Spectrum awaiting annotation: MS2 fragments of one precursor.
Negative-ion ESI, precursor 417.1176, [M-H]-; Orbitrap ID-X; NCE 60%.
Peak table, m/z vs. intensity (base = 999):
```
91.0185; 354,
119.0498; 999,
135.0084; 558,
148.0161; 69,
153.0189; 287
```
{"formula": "C21H22O9", "class": "Flavonoid glycosides", "smiles": "O=C1CC(c2ccc(OC3OC(CO)C(O)C(O)C3O)cc2)Oc2cc(O)ccc21", "name": "Liquiritin"}
